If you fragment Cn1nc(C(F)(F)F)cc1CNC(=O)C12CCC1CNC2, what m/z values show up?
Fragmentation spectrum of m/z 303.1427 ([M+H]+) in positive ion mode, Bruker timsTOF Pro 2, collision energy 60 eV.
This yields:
68.0500/0.056 <C4H6N+>, 77.0395/0.259, 79.0548/0.184 <C6H7+>, 80.0505/0.379, 81.0582/0.354, 94.0659/0.929, 96.0817/0.745 <C6H10N+>, 110.0218/0.129, 113.0522/0.039, 116.0322/0.050, 134.0224/0.055 <C5H3F3N+>, 163.0488/1.000 <C6H6F3N2+>
